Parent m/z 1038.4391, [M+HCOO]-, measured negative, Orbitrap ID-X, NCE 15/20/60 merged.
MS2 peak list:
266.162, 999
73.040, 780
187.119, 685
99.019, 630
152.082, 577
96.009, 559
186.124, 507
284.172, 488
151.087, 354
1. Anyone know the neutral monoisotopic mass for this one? 993.4412
2. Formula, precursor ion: C44H68N11O14S2-
3. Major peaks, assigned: 187.119 C7H15N4O2-, 152.082 C7H10N3O-, 99.019 C3H3N2O2-, 73.040 C2H5N2O-
4. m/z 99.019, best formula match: C3H3N2O2-
5. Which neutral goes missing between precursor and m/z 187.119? C37H53N7O12S2
6. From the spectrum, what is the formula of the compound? C43H67N11O12S2
7. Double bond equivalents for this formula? 16
8. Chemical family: Organic acids and derivatives > Carboxylic acids and derivatives > Amino acids, peptides, and analogues
9. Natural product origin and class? Amino acids and Peptides; Oligopeptides; Cyclic peptides
10. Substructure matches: amide; lactam; alcohol; primary amine; benzene ring; pyrrolidine
11. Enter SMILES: C1(C(C)O)NC(=O)C(C(C)CC)NC(=O)C(Cc2ccc(OCC)cc2)NC(=O)CCSSCC(C(=O)N2CCCC2C(=O)NC(CCCN)C(=O)NCC(N)=O)NC(=O)C(CC(N)=O)NC1=O
12. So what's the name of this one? Atosiban
